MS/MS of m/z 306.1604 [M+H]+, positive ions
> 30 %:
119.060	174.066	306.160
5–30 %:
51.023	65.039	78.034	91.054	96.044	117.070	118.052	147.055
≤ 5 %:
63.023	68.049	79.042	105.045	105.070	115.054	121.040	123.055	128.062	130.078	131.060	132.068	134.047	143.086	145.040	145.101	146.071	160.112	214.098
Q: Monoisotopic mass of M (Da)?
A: 305.1528
Q: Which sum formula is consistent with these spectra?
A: C19H19N3O
Q: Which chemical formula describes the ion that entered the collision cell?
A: C19H20N3O+
Q: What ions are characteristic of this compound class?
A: 91.054 = benzyl/tropylium
Q: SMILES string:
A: O=C(c1cnc2ccccn12)N1CCC(Cc2ccccc2)C1
Q: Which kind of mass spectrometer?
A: Orbitrap ID-X, MSn scans merged into one pseudo-MS2
Q: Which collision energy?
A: NCE 20/40/60 merged
